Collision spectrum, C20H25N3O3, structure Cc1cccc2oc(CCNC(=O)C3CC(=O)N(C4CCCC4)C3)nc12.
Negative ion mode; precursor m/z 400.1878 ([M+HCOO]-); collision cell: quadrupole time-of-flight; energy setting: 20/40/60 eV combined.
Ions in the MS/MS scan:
│ m/z │ int │
│ 98.024 │ 22 │
│ 145.053 │ 3 │
│ 146.061 │ 35 │
│ 195.114 │ 100 │
│ 354.181 │ 7 │
